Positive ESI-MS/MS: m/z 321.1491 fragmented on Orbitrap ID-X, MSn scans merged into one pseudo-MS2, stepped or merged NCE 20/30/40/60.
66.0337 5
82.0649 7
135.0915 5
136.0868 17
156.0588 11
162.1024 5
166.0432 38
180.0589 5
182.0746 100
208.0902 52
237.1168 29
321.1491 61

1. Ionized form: [M+H]+
2. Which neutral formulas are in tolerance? C14H20N6OS (-0.3 ppm), C13H22ClFN4O2 (+0.9 ppm), C13H24F4O2S (-4.7 ppm); 21 CHNOPSFCl formulas within 5 ppm
3. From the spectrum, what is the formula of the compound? C14H20N6OS
4. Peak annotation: 237.1168 C11H17N4S+, 208.0902 C10H14N3S+, 182.0746 C8H12N3S+, 166.0432 C7H8N3S+, 156.0588 C6H10N3S+, 136.0868 C7H10N3+, 82.0649 C5H8N+, 66.0337 C4H4N+
5. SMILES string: CSc1ncc(C)c(N2CCN(Cc3noc(C)n3)CC2)n1
